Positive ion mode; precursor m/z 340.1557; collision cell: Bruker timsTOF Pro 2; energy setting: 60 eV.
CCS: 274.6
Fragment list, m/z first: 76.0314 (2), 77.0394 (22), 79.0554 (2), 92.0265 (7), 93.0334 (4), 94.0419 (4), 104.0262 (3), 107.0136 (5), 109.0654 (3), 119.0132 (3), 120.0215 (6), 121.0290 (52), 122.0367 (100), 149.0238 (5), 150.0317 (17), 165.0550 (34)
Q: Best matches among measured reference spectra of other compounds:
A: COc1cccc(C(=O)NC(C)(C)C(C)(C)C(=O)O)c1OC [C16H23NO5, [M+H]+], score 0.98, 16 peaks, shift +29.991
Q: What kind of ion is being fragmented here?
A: [M+H]+
Q: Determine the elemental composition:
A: C20H21NO4
Q: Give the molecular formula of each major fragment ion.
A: 165.0550 C9H9O3+; 149.0238 C8H5O3+; 122.0367 C7H6O2+; 121.0290 C7H5O2+; 120.0215 C7H4O2+; 107.0136 C6H3O2+; 92.0265 C6H4O+; 77.0394 C6H5+
Q: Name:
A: 1'-(2,3-dimethoxybenzoyl)-3H-spiro[2-benzofuran-1,3'-pyrrolidine]
Q: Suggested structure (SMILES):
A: COc1cccc(C(=O)N2CCC3(C2)OCc2ccccc23)c1OC
